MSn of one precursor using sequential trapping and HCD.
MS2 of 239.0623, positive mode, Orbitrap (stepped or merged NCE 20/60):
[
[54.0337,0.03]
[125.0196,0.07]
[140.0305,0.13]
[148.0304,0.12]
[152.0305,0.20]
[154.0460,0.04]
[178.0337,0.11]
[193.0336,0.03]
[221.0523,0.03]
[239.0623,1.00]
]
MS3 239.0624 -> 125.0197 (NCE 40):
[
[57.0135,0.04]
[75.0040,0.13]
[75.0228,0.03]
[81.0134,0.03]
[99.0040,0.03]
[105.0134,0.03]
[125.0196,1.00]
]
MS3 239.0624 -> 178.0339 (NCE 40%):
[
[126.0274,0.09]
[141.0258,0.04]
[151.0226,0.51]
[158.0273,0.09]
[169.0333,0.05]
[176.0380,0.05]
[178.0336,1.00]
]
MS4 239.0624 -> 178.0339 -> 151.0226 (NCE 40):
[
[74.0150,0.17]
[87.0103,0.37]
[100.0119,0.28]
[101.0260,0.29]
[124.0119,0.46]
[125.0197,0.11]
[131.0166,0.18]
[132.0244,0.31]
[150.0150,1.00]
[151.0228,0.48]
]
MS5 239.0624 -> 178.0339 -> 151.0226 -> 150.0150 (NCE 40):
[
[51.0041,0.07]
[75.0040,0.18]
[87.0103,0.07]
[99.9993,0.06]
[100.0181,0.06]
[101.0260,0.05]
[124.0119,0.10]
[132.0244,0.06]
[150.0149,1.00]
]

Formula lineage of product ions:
C11H9F2N2O2+ -(C2H5O2)-> C9H4F2N2+ -(CHN)-> C8H3F2N+ -(H)-> C8H2F2N+
adduct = [M+H]+
formula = C11H8F2N2O2
smiles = Cc1cc(C(=O)O)nn1-c1c(F)cccc1F
